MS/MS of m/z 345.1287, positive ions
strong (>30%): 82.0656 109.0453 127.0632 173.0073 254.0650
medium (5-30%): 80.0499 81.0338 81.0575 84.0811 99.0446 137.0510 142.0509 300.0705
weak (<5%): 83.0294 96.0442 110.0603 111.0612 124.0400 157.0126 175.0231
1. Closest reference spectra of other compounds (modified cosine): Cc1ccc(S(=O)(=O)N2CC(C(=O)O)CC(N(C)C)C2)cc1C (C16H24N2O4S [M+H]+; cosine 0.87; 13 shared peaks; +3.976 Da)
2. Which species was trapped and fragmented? [M+H]+
3. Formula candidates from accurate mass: C9H25N6O2PS2 (-1.1 ppm), C18H20F4S (-2.2 ppm), C15H21FN2O4S (+2.4 ppm), C12H25O9P (-6.4 ppm); 81 CHNOPSFCl formulas within 10 ppm
4. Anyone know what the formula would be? C15H21FN2O4S
5. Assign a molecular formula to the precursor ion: C15H22FN2O4S+
6. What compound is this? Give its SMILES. Cc1ccc(S(=O)(=O)N2CC(C(=O)O)CC(N(C)C)C2)cc1F
7. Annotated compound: 5-(dimethylamino)-1-(3-fluoro-4-methylbenzenesulfonyl)piperidine-3-carboxylic acid
8. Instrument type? Bruker timsTOF Pro 2
9. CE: 40 eV
10. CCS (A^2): 174.2
